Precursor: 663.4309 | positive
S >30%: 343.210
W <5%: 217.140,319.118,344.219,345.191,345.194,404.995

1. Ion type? [2M+Na]+
2. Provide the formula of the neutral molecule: C17H28N4O2
3. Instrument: Bruker timsTOF Pro 2
4. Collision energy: 60 eV
